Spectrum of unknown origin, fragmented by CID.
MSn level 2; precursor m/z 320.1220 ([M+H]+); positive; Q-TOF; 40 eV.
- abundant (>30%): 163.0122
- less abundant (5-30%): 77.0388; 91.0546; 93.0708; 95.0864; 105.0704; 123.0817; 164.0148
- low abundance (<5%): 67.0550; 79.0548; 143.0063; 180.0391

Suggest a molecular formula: C13H16F3N3O3
Enter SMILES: O=C(NC1CC(O)C12CCOCC2)c1nc[nH]c1C(F)(F)F
